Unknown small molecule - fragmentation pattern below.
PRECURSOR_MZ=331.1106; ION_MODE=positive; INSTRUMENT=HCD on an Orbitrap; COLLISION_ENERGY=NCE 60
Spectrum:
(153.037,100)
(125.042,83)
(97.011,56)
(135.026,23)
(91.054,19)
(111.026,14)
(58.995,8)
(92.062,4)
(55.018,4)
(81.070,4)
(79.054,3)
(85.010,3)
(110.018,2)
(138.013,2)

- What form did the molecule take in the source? [M+H-H2O]+
- State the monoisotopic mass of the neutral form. 348.1144
- Precursor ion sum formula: C17H19N2O3S+
- Product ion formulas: 153.037 C8H9OS+; 135.026 C8H7S+; 125.042 C7H9S+; 97.011 C5H5S+; 91.054 C7H7+
- Identify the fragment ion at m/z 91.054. C7H7+
- How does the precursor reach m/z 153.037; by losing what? C9H10N2O2
- Neutral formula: C17H20N2O4S
- Ring/double-bond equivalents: 9
- Which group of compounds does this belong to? Organoheterocyclic compounds > Thiophenes > Thiophene carboxylic acids and derivatives
- Substructures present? carboxylic acid; amide; thiophene
- What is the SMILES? CCc1c(C(=O)NNC(=O)C2C3C=CC(C3)C2C(=O)O)csc1C
